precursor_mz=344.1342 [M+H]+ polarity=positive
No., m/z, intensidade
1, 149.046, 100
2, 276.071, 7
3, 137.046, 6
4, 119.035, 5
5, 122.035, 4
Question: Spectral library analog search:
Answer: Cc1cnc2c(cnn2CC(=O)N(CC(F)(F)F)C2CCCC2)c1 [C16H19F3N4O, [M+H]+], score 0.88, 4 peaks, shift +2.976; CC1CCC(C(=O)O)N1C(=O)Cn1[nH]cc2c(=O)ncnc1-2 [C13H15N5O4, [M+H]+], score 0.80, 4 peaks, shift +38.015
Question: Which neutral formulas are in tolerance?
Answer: C10H18N9O3P (-0.3 ppm), C14H16F3N5O2 (+3.8 ppm), C10H19F2N5O6 (-10.0 ppm); 58 CHNOPSFCl formulas within 10 ppm
Question: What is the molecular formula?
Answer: C14H16F3N5O2
Question: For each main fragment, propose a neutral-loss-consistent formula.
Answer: 276.071 C9H9F3N5O2+, 149.046 C6H5N4O+, 137.046 C5H5N4O+, 119.035 C5H3N4+
Question: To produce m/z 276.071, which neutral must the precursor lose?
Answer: C5H8
Question: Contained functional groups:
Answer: amide, pyrazole, pyrimidine, trifluoromethyl
Question: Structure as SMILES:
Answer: C(N(C(=O)Cn1[nH]cc2c(=O)ncnc1-2)C1CCCC1)C(F)(F)F
Question: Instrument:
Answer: Bruker timsTOF Pro 2
Question: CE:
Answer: 40 eV
Question: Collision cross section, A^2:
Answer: 176.5
